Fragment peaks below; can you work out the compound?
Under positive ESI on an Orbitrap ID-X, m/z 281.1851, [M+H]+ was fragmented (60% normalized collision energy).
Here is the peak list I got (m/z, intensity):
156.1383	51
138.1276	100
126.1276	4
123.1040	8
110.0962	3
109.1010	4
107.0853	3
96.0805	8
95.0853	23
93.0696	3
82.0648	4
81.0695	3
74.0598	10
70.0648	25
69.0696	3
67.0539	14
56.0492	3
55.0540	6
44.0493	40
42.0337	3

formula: C15H24N2O3
smiles: n1oc2c(c1CN1CCC(C(C)(C)O)CC1)COCC2
